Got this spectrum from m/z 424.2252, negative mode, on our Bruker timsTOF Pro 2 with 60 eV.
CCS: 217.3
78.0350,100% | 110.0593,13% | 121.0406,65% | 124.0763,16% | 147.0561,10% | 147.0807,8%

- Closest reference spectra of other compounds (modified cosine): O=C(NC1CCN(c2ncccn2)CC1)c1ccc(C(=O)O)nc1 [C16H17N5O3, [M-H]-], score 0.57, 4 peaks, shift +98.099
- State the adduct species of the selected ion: [M+HCOO]-
- What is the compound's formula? C23H29N3O2
- Determine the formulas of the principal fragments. 124.0763 C7H10NO-, 121.0406 C6H5N2O-, 78.0350 C5H4N-
- Identify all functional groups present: amide, benzene ring, pyridine, piperidine
- Structure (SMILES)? CC(C)c1ccc(C(C)NC(=O)C2CCN(C(=O)c3ccncc3)CC2)cc1
- Compound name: N-{1-[4-(propan-2-yl)phenyl]ethyl}-1-(pyridine-4-carbonyl)piperidine-4-carboxamide
